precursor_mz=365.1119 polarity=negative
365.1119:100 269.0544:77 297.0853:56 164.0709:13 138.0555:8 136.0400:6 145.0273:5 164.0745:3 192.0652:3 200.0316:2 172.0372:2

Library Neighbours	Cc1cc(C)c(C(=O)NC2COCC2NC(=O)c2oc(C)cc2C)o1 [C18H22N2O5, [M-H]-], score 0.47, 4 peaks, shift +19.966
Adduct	[M-H]-
Neutral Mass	366.1191
Formula	C18H17F3N2O3
Fragments	297.0853 C14H12F3N2O2-; 269.0544 C12H8F3N2O2-; 164.0709 C9H10NO2-; 145.0273 C7H4F3-; 138.0555 C7H8NO2-; 136.0400 C7H6NO2-
Groups	amide; benzene ring; pyrrolidine; furan; trifluoromethyl
Smiles	O=C(NCc1cccc(C(F)(F)F)c1)C1CCCN1C(=O)c1ccco1
Instrument	Bruker timsTOF Pro 2
Collision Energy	20/40/60 eV combined
Ccs	182.6
